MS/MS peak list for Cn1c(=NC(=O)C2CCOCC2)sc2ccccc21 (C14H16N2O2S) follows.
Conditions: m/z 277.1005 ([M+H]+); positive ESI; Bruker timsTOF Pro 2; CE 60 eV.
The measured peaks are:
peak 67.054 I=3
peak 94.066 I=6
peak 96.004 I=8
peak 123.015 I=17
peak 132.069 I=4
peak 138.038 I=3
peak 148.022 I=7
peak 149.030 I=3
peak 150.026 I=100
peak 165.049 I=52
CCS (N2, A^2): 158.8
